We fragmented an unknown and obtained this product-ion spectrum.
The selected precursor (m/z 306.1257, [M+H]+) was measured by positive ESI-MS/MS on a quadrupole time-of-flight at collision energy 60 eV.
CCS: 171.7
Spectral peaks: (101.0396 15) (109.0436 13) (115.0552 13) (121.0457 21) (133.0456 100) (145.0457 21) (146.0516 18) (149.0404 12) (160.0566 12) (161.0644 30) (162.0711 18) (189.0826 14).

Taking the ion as [M+H]+, the neutral mass is 306.1257 - 1.0073 = 305.1184 Da.
There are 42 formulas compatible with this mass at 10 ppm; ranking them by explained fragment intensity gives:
C15H16FN3O3 +2.8 ppm, 83%
C8H13F2N9O2 +7.9 ppm, 83%
C13H13F2N7 -5.3 ppm, 79%
C9H17FN7O2P +6.2 ppm, 78%
C10H14F3N7O -9.1 ppm, 72%
Coverage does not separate C15H16FN3O3 from C8H13F2N9O2; the formula is C15H16FN3O3 (+2.8 ppm, RDBE 9).
Taking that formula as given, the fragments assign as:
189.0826 C11H10FN2+, loss of C4H7NO3
162.0711 C10H9FN+, loss of C5H8N2O3
161.0644 C10H8FN+, loss of C5H9N2O3
146.0516 C10H7F+, loss of C5H10N3O3
145.0457 C10H6F+, loss of C5H11N3O3
133.0456 C9H6F+, loss of C6H11N3O3
109.0436 C7H6F+, loss of C8H11N3O3; fluorobenzyl
Fragment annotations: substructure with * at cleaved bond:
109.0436 *C(*)c1cccc(F)c1
All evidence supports C15H16FN3O3 with the connectivity O=C1NC2=C(C(=O)N(CCCO)C2)C(c2cccc(F)c2)N1.
